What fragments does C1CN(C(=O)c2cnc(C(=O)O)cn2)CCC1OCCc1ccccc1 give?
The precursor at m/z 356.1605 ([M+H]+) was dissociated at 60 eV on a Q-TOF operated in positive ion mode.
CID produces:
large: 123.0196 [C5H3N2O2+] 95.0246 [C4H3N2O+] 105.0705 [C8H9+]. medium: 67.0302 109.0403 [C5H5N2O+] 77.0399 [C6H5+] 79.0550 [C6H7+] 110.0606 [C6H8NO+] 103.0553 [C8H7+] 82.0659 [C5H8N+] 79.0303 [C4H3N2+] 151.0155 [C6H3N2O3+].
CCS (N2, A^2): 181.7
